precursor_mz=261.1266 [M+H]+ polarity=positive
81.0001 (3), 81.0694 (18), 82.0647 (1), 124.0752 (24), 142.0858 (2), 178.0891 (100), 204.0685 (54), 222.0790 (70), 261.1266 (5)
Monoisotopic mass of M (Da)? 260.1195. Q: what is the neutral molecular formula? C11H20N2O3S. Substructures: sulfone; urea; piperidine. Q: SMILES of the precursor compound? CS(=O)(=O)CC1CCCN(C(=O)NC2CC2)C1. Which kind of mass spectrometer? Orbitrap ID-X. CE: 20% (normalized).
